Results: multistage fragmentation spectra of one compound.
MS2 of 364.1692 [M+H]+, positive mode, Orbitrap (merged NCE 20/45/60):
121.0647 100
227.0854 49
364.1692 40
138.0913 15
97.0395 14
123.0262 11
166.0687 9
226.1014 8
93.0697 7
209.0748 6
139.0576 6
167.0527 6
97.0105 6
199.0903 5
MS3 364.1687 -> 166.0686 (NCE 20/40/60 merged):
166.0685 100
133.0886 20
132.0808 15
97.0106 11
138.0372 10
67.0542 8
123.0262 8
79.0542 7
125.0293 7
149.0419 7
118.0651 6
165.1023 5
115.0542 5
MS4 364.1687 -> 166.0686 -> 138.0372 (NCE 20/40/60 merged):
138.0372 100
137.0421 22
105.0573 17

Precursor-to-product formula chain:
C18H26N3O3S+ -(C9H14N2O3)-> C9H12NS+ -(C2H4)-> C7H8NS+
Question: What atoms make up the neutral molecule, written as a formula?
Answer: C18H25N3O3S
Question: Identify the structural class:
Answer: Biotin and derivatives
Question: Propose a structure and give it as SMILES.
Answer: O=C(CCCCC1SCC2NC(=O)NC21)NCCc1ccc(O)cc1
Question: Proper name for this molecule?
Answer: Biotinyl tyramide
